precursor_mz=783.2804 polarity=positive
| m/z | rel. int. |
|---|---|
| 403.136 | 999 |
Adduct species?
[2M+Na]+
State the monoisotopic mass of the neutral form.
380.1460
Candidate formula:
C18H19F3N4O2
Instrument:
Bruker timsTOF Pro 2
CE:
60 eV
CCS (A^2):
242.8
